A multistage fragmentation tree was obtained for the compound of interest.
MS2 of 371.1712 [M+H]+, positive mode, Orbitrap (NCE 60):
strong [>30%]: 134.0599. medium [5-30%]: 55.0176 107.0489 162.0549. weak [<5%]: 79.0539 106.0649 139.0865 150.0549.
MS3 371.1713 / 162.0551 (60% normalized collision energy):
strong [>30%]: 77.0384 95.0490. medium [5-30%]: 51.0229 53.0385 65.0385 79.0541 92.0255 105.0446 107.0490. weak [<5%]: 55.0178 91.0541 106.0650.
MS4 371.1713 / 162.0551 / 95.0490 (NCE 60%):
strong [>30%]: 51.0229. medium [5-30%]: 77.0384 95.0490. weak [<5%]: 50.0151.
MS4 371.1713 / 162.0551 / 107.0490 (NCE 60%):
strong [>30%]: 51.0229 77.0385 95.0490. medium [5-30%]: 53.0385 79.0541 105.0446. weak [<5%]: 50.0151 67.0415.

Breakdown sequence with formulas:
C19H23N4O4+, minus C10H15N3O2 gives C9H8NO2+, minus C3HNO gives C6H7O+
C19H23N4O4+, minus C10H15N3O2 gives C9H8NO2+, minus C2HNO gives C7H7O+
{"formula": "C19H22N4O4", "smiles": "C1CCC(c2nc(C)no2)CN1C(=O)CCN1C(=O)COc2ccccc21"}
